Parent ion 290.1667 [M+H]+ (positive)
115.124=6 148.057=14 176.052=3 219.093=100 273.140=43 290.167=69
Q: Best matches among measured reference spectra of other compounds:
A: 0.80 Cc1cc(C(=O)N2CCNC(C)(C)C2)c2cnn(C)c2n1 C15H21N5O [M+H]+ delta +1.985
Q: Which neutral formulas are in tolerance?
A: C8H22ClF2N7 (+0.3 ppm), C16H20FN3O (+1.3 ppm), C14H25FNO2P (-4.4 ppm), C16H23N3S (-6.4 ppm); 12 CHNOPSFCl formulas within 10 ppm
Q: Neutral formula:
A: C16H20FN3O
Q: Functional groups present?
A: amide, secondary amine, benzene ring, indole, piperazine, aryl fluoride
Q: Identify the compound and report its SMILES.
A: CC1(C)CNCCN1C(=O)Cc1c[nH]c2cc(F)ccc12
Q: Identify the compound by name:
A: 1-(2,2-dimethylpiperazin-1-yl)-2-(6-fluoro-1H-indol-3-yl)ethan-1-one
Q: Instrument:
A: Bruker timsTOF Pro 2
Q: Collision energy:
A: 20 eV
Q: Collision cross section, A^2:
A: 166.1
